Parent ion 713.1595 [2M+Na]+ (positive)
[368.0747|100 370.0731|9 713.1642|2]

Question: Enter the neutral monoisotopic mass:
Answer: 345.0846
Question: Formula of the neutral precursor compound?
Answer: C15H17F2NO4S
Question: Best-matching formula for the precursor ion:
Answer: C30H34F4N2NaO8S2+
Question: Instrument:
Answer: Bruker timsTOF Pro 2
Question: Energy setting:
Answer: 20 eV
Question: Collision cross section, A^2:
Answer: 240.9
